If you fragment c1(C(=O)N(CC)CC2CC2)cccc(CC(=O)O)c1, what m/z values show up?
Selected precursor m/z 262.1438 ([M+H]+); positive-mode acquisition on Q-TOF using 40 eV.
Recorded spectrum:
77.0394 : 20 C6H5+ | 79.0553 : 36 C6H7+ | 89.0394 : 28 C7H5+ | 91.0552 : 11 C7H7+ | 107.0500 : 16 C7H7O+ | 116.0503 : 5 C8H6N+ | 117.0340 : 7 C8H5O+ | 119.0500 : 19 C8H7O+ | 135.0449 : 39 C8H7O2+ | 162.0560 : 8 C9H8NO2+ | 162.0917 : 6 C10H12NO+ | 163.0411 : 100 C9H7O3+
CCS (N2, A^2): 160.9
